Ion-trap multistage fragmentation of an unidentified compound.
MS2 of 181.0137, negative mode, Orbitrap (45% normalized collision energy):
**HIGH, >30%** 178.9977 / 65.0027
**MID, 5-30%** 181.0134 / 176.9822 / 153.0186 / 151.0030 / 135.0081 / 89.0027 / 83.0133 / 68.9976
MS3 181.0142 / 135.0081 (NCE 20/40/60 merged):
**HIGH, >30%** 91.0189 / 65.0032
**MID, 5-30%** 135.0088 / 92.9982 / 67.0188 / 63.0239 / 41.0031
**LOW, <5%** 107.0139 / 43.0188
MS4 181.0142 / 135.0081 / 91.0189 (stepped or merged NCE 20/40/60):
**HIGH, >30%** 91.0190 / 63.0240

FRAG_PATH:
C8H5O5-, minus CH2O2 gives C7H3O3-, minus CO2 gives C6H3O-
What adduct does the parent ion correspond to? [M-H]-. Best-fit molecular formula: C8H6O5. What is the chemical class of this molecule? Phenols. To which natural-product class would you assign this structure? Polyketides > Phloroglucinols > Acyl phloroglucinols. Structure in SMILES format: O=Cc1c(O)cc(O)c(C=O)c1O. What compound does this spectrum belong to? 2,4,6-Trihydroxyisophthalaldehyde. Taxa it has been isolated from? Eucalyptus globulus, Bruguiera sexangula and others.
